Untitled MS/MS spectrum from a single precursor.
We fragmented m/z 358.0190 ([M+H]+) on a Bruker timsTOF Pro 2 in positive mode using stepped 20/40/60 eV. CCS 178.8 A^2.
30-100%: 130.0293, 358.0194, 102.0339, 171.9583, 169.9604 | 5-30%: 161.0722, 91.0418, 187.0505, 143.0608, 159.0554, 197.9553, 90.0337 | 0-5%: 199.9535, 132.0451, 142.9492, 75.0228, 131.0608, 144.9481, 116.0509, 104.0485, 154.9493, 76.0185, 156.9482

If [M+H]+ is correct, the neutral compound is 358.0190 - 1.0073 = 357.0117 Da.
Elemental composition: C16H12BrN3O2, +1.2 ppm, RDBE 12.
Subformula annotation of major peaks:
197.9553 C7H5BrNO+, loss of C9H8N2O
187.0505 C10H7N2O2+, loss of C6H6BrN
169.9604 C6H5BrN+, loss of C10H8N2O2
161.0722 C9H9N2O+, loss of C7H4BrNO
159.0554 C9H7N2O+, loss of C7H6BrNO
143.0608 C9H7N2+, loss of C7H6BrNO2
130.0293 C8H4NO+, loss of C8H9BrN2O
102.0339 C7H4N+, loss of C9H9BrN2O2
91.0418 C6H5N+, loss of C10H8BrN2O2
The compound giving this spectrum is N-(4-bromophenyl)-3-methyl-4-oxo-3,4-dihydrophthalazine-1-carboxamide, C16H12BrN3O2, SMILES c1cc(Br)ccc1NC(=O)c1nn(C)c(=O)c2ccccc12.
